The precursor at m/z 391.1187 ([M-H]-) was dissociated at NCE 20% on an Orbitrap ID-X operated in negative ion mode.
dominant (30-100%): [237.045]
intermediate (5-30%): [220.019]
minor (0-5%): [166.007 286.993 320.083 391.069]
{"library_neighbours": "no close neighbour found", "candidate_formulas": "C13H24ClF3N4O2S (-0.2 ppm), C16H20N6O4S (-1.8 ppm), C16H25F5OS2 (-1.8 ppm), C24H24OS2 (-2.2 ppm), C22H15F3N4 (+2.8 ppm); 78 CHNOPSFCl formulas within 5 ppm", "formula": "C16H20N6O4S", "precursor_ion": "C16H19N6O4S-", "rdbe": "10", "smiles": "CC(Sc1nnc(-c2ccco2)n1CCC(N)=O)C(=O)NC(=O)NC1CC1"}
